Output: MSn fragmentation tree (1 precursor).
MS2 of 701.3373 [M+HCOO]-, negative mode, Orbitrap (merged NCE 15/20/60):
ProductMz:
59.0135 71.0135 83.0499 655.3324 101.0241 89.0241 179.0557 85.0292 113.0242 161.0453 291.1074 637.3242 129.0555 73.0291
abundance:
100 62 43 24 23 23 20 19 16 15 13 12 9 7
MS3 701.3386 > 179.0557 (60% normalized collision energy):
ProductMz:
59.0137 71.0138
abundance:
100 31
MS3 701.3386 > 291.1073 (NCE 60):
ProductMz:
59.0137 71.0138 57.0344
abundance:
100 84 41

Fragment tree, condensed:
C34H53O15- -(C28H42O9)-> C6H11O6-
C34H53O15- -(C22H34O7)-> C12H19O8-
{"formula": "C33H52O13", "smiles": "CC(O)(C(=O)C1CC1(CO)COC1OC(CO)C(O)C(O)C1O)C1C(O)CC2C3CC=C4CC(O)CC(O)C4(C)C3C(O)CC21C"}
